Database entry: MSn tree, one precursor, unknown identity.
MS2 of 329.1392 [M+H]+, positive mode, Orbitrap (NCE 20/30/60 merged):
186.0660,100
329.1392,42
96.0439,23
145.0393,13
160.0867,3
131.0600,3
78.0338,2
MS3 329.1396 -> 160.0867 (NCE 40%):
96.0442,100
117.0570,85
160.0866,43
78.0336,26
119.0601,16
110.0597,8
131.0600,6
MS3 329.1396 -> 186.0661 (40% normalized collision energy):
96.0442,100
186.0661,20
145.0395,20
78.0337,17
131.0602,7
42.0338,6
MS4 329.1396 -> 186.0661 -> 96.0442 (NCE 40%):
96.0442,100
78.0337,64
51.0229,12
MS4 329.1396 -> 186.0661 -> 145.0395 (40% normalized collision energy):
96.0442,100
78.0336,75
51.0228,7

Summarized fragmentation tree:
C20H17N4O+ -(C11H7NO)-> C9H10N3+
C20H17N4O+ -(C10H9N)-> C10H8N3O+ -(C2H3N)-> C8H5N2O+
Assigned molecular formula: C20H16N4O. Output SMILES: Cc1c(C(=O)Nc2ccc3ccccc3c2)cnn1-c1ccccn1.
